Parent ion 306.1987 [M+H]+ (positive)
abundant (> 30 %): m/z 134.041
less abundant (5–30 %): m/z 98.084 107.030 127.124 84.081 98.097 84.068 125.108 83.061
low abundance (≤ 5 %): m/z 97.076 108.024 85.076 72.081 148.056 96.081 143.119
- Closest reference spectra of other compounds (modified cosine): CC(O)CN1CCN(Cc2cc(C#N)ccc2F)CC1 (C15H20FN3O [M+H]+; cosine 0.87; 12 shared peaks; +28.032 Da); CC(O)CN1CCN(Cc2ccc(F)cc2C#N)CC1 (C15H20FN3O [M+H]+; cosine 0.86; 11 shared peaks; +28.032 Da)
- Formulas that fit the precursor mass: C9H23N9O3 (-3.2 ppm), C17H24FN3O (+3.5 ppm), C12H24F5N3 (+7.8 ppm); 14 CHNOPSFCl formulas within 10 ppm
- Which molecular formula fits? C17H24FN3O
- Major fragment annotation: 134.041 C8H5FN+; 127.124 C7H15N2+; 125.108 C7H13N2+; 107.030 C7H4F+; 98.097 C6H12N+; 98.084 C5H10N2+; 84.081 C5H10N+; 84.068 C4H8N2+
- Structure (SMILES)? CCC1CN(Cc2ccc(F)cc2C#N)CCN1CC(C)O
- Instrument: Bruker timsTOF Pro 2
- Which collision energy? 60 eV
